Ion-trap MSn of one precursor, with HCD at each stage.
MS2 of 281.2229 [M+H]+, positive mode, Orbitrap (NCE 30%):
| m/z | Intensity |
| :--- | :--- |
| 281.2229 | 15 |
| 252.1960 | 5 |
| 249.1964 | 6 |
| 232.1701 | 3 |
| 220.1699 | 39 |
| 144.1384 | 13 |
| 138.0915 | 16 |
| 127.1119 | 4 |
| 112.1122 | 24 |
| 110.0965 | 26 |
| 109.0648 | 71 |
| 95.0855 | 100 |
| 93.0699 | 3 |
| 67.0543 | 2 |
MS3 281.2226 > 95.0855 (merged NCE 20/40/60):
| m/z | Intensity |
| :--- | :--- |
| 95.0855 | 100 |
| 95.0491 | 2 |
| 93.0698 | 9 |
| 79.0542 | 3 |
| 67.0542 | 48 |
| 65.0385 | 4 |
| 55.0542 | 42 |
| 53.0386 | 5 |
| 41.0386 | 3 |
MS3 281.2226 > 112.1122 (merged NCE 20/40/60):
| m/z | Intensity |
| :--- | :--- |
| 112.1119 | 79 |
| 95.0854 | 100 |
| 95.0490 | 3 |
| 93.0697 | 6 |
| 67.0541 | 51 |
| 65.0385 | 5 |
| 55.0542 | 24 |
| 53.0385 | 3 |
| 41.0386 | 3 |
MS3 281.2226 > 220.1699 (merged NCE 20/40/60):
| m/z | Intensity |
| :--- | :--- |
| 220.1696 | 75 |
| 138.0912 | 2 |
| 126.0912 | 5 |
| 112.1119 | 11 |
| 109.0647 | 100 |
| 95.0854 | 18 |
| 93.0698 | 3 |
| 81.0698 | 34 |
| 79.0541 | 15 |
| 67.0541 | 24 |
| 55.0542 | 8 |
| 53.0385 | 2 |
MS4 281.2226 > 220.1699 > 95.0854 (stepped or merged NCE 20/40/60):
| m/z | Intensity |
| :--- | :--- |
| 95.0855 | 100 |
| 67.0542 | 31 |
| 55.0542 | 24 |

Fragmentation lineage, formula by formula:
C16H29N2O2+ -(C9H18N2O2)-> C7H11+
C16H29N2O2+ -(C9H15NO2)-> C7H14N+
C16H29N2O2+ -(C2H7NO)-> C14H22NO+ -(C7H11NO)-> C7H11+
Determine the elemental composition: C16H28N2O2. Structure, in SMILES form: COC1CCC(CNC(=O)C2NCC23CCCC3)CC1.
